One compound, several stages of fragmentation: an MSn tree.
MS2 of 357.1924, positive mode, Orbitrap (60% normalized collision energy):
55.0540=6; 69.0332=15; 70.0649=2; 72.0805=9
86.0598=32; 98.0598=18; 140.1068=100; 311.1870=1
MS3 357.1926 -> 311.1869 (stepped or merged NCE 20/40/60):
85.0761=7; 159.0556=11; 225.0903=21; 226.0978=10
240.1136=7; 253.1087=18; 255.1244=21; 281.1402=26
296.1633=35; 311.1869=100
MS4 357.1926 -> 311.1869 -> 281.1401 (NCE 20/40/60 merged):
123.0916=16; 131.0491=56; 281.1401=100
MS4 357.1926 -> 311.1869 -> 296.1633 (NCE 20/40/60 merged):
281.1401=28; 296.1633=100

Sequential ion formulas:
C19H25N4O3+ -(CH2O2)-> C18H23N4O+ -(C2H6)-> C16H17N4O+
C19H25N4O3+ -(CH2O2)-> C18H23N4O+ -(CH3)-> C17H20N4O+
Precursor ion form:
[M+H]+
Best-fit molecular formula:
C19H24N4O3
Proposed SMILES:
COc1ccccc1-c1cc(NC(=O)C(C(C)C)N2CCCC2=O)n[nH]1
